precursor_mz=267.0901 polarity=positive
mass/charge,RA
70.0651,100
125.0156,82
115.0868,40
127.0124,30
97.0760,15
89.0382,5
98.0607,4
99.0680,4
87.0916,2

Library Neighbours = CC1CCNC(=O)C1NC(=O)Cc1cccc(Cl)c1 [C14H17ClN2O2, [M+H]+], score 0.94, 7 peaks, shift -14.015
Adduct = [M+H]+
Candidate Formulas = C9H16FN2O4P (-1.3 ppm), C10H16ClFN2O3 (-2.0 ppm), C13H15ClN2O2 (+2.3 ppm), C9H13F3N4S (+5.7 ppm), C14H10N4O2 (+9.2 ppm); 26 CHNOPSFCl formulas within 10 ppm
Formula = C13H15ClN2O2
Diagnostic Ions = 125.0156 = chlorobenzyl
Smiles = O=C(Cc1cccc(Cl)c1)NC1CCCNC1=O
Instrument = Bruker timsTOF Pro 2
Collision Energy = 40 eV
Ccs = 159.4
